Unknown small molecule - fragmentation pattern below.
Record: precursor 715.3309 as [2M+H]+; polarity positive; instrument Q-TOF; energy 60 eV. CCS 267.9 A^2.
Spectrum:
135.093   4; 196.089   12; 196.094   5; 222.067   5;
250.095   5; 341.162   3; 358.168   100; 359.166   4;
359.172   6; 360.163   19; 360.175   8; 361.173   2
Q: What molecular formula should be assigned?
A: C20H24ClN3O
Q: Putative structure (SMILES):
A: CC1c2cn[nH]c2CCC1C(=O)N1CCC(c2ccc(Cl)cc2)CC1
